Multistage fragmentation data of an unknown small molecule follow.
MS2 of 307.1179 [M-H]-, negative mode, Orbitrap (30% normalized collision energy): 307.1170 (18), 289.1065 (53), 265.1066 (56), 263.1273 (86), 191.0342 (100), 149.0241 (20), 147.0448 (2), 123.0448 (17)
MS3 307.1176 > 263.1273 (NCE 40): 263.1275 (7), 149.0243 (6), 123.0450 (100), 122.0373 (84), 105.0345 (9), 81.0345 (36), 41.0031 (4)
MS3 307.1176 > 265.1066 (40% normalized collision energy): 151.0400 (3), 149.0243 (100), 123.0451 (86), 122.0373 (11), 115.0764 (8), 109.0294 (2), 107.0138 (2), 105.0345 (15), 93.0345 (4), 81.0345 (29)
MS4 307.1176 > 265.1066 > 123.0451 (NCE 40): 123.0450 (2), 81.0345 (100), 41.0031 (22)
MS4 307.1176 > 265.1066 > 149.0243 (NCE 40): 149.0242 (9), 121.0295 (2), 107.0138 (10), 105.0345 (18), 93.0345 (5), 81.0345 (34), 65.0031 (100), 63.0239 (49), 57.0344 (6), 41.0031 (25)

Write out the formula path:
C16H19O6- -(CO2)-> C15H19O4-
C16H19O6- -(C2H2O)-> C14H17O5-
- Suggest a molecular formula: C16H20O6
- So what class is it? Macrolides and analogues
- What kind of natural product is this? Polyketides; Macrolides; Zearalenones
- Putative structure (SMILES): CC1CCCC(O)CC(=O)c2c(O)cc(O)cc2CC(=O)O1
- What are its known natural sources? Penicillium citreonigrum, Alternaria tomato, Alternaria cinerariae
